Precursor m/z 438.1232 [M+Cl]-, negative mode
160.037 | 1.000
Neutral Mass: 403.1541
Formula: C18H24F3N3O2S
Groups: tertiary amine, urea, thioether, benzene ring, trifluoromethyl
Smiles: O=C(NCC1(N2CCSCC2)CCOCC1)Nc1cccc(C(F)(F)F)c1
Instrument: Orbitrap ID-X
Collision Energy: NCE 60%
